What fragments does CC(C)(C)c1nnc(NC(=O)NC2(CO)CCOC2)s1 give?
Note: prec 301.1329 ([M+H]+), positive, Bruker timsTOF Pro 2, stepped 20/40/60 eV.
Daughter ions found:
strong (>30%): 158.075
medium (5-30%): 184.054 301.133 118.087 102.013 75.002
weak (<5%): 127.992 116.053 143.051 141.049
